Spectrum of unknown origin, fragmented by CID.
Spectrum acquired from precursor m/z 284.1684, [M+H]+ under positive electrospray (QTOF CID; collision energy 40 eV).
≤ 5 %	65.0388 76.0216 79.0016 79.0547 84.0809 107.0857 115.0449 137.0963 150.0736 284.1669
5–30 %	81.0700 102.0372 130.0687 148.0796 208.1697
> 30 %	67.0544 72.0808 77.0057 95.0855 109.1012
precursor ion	C15H26NO2S+
formula	C15H25NO2S
smiles	CC1(C)CN(C(=O)CC2CC3CCC2C3)CCS1=O
